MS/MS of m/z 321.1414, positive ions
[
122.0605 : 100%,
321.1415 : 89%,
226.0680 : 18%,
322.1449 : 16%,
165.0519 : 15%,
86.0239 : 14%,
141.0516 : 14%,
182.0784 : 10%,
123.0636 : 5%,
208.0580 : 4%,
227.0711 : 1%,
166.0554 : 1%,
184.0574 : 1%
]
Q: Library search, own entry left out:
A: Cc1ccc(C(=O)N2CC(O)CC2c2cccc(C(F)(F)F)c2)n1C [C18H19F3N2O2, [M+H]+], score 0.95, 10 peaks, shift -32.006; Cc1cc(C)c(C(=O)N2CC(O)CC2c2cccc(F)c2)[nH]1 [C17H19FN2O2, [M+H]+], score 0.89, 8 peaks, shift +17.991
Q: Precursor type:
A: [M+H]+
Q: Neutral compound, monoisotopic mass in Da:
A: 320.1336
Q: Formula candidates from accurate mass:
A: C17H18F2N2O2 (+1.5 ppm), C14H25ClN2O2S (+5.0 ppm), C20H17FN2O (+5.1 ppm); 47 CHNOPSFCl formulas within 10 ppm
Q: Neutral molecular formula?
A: C17H18F2N2O2
Q: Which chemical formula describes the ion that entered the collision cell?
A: C17H19F2N2O2+
Q: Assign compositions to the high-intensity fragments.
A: 226.0680 C11H10F2NO2+, 165.0519 C10H7F2+, 141.0516 C8H7F2+, 122.0605 C7H8NO+, 86.0239 C3H4NO2+
Q: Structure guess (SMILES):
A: Cc1ccc(C(=O)N2CC(O)CC2c2cc(F)ccc2F)n1C
Q: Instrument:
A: Bruker timsTOF Pro 2
Q: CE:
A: 20 eV
Q: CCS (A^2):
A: 168.6
